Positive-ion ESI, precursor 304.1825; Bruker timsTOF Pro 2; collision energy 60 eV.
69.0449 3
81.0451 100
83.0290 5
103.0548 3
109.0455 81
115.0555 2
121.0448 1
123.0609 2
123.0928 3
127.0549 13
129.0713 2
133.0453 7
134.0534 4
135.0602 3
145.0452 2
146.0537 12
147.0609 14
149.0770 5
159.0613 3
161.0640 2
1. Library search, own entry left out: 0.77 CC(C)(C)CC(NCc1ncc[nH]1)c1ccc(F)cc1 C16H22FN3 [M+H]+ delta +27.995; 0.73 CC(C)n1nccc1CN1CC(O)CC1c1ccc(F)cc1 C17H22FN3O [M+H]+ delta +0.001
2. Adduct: [M+H]+
3. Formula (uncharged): C17H22FN3O
4. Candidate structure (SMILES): c1cc(F)ccc1C1CC(O)CN1Cc1nccn1C(C)C
